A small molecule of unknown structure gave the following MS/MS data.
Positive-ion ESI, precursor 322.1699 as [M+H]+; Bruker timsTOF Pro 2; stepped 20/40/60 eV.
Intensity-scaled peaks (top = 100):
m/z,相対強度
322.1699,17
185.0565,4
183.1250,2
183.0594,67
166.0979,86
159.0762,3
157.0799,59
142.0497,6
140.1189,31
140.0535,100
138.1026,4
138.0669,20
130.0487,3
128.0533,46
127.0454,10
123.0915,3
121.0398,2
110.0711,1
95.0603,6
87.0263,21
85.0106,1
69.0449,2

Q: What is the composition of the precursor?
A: C15H24N5OS+
Q: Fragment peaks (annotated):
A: 183.0594 C8H11N2OS+; 166.0979 C8H12N3O+; 157.0799 C7H13N2S+; 140.0535 C7H10NS+; 128.0533 C6H10NS+
Q: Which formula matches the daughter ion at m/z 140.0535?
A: C7H10NS+
Q: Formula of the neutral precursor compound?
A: C15H23N5OS
Q: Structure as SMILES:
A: CCn1nc(C)c(NC(=O)NCCc2nc(C)c(C)s2)c1C
